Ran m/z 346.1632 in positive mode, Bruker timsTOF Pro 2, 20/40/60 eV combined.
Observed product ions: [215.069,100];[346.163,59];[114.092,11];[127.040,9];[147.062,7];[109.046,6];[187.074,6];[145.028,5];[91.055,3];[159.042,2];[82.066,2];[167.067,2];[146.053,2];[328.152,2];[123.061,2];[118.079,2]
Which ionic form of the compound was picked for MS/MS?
[M+H]+
What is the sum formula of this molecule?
C17H22F3NO3
Putative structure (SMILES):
COC1CC(CO)N(C(=O)c2ccc(C(C)(C)C(F)(F)F)cc2)C1
Identified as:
[(2S,4R)-4-methoxy-1-[4-(1,1,1-trifluoro-2-methylpropan-2-yl)benzoyl]pyrrolidin-2-yl]methanol
